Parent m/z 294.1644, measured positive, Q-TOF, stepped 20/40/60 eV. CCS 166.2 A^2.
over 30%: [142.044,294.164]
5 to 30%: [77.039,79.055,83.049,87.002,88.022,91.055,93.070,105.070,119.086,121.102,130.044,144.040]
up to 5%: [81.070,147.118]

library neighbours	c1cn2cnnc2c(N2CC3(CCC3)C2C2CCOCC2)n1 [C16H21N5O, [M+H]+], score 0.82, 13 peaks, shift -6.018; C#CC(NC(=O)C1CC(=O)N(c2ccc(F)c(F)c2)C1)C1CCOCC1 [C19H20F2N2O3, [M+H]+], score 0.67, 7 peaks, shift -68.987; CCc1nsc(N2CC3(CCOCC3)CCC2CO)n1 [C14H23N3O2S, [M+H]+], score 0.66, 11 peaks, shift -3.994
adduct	[M+H]+
formula	C15H23N3OS
fragments	142.044 C5H8N3S+; 130.044 C4H8N3S+; 93.070 C7H9+; 91.055 C7H7+; 87.002 C2H3N2S+
smiles	CCc1nsc(N2CC3(CCC3)C2C2CCOCC2)n1
